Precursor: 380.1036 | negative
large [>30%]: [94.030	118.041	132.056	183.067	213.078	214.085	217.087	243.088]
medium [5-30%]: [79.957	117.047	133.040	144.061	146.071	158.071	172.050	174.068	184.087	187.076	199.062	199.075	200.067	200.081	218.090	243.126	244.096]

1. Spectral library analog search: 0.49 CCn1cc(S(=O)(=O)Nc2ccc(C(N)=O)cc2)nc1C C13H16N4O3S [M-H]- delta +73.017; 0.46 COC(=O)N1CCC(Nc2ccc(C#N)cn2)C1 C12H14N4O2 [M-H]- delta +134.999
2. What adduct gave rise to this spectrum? [M-H]-
3. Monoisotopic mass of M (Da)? 381.1107
4. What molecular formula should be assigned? C15H19N5O5S
5. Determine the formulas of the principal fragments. 146.071 C8H8N3-; 133.040 C7H5N2O-; 132.056 C7H6N3-; 118.041 C6H4N3-; 79.957 O3S-
6. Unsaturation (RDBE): 9
7. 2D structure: Cn1cc(S(=O)(=O)Nc2cccnc2N2CCOCC2)c(=O)n(C)c1=O
8. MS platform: Bruker timsTOF Pro 2
9. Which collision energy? 60 eV
10. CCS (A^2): 183.8
